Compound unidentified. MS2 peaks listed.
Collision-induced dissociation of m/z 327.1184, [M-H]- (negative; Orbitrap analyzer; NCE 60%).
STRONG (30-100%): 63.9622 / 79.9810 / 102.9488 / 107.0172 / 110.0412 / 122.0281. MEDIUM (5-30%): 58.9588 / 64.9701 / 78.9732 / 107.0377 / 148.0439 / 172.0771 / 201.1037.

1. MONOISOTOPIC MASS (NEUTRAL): 328.1257
2. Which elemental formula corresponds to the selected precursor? C15H20FN2O3S-
3. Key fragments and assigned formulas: 122.0281 C3H8NO2S-, 79.9810 H2NO2S-, 63.9622 O2S-
4. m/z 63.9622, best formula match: O2S-
5. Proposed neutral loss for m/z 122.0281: C12H12FNO
6. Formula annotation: C15H21FN2O3S
7. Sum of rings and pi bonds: 6
8. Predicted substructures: amide; sulfonamide; benzene ring; piperidine; aryl fluoride
9. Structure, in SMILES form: CCCS(=O)(=O)N1CCC(C(=O)Nc2ccccc2F)CC1
10. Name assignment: N-(2-fluorophenyl)-1-(propylsulfonyl)-4-piperidinecarboxamide
